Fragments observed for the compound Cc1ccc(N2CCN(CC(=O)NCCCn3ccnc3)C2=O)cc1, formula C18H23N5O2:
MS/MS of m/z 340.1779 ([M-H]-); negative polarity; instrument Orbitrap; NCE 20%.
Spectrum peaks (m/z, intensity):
strong (>30%): 207.088 [C9H11N4O2-] 233.103 [C11H13N4O2-] 340.177 [C18H22N5O2-]
medium (5-30%): 67.030 [C3H3N2-] 206.080 [C9H10N4O2-] 207.125 [C10H15N4O-]
